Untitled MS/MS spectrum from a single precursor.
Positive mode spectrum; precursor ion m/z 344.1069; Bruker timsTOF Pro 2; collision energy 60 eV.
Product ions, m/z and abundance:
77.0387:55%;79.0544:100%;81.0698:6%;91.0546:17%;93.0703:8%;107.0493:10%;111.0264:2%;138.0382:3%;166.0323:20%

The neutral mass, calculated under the [M+H]+ assumption, is 344.1069 - 1.0073 = 343.0996 Da.
Entry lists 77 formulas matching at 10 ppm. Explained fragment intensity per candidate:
C10H17N9OS2 -0.4 ppm, 100%
C11H16F3N3O6 +1.5 ppm, 100%
C17H17N3O3S +1.6 ppm, 100%
C15H19F2N3S2 +2.3 ppm, 100%
C12H12F3N7O2 -2.4 ppm, 100%
Tie-break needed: C17H17N3O3S = C10H17N9OS2 on fragment coverage. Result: C17H17N3O3S (+1.6 ppm, RDBE 11).
Sub-formulas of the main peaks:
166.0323 C8H8NOS+, loss of C9H10N2O2
107.0493 C7H7O+, loss of C10H11N3O2S
91.0546 C7H7+, loss of C10H11N3O3S
79.0544 C6H7+, loss of C11H11N3O3S
77.0387 C6H5+, loss of C11H13N3O3S
Possible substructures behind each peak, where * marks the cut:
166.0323 *CC(=O)Nc1sc(C)c(C)c1*
79.0544 *C1CC=CCC1*
77.0387 *C1CC=CCC1*
Assigned: N-(3-cyano-4,5-dimethylthiophen-2-yl)-2-(1,3-dioxo-2,3,3a,4,7,7a-hexahydro-1H-isoindol-2-yl)acetamide / C17H17N3O3S / Cc1sc(NC(=O)CN2C(=O)C3CC=CCC3C2=O)c(C#N)c1C
